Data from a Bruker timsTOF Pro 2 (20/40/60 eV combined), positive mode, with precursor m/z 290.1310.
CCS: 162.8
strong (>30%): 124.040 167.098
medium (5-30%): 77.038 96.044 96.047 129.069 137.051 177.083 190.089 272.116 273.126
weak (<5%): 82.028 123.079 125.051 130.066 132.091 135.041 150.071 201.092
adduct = [M+H]+
precursor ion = C15H17FN3O2+
diagnostic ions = 77.038 = phenyl
formula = C15H16FN3O2
rdbe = 9
smiles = Cc1cc(CC(=O)Nc2c(F)cccc2NC2CC2)no1
